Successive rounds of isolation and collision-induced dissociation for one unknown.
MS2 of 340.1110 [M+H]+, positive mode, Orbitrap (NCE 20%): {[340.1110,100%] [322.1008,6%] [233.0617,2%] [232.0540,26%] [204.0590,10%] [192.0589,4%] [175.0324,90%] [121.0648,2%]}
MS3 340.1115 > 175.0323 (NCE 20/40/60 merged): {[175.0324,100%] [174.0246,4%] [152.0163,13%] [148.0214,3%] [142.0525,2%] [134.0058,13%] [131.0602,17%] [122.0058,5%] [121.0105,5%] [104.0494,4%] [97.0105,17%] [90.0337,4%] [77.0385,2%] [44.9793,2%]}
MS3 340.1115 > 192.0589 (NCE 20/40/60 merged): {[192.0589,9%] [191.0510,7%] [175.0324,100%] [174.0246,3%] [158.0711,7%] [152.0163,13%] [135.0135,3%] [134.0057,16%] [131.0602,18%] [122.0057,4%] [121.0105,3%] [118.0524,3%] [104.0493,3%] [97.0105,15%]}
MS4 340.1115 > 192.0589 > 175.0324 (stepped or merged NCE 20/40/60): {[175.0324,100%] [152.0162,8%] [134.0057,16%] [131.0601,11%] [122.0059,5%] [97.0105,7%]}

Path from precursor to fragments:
C18H18N3O2S+ -(C9H11NO2)-> C9H7N2S+
C18H18N3O2S+ -(C9H8O2)-> C9H10N3S+ -(H3N)-> C9H7N2S+
Molecular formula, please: C18H17N3O2S. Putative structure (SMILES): Cc1ccccc1OCC(=O)NCc1nccnc1-c1ccsc1.
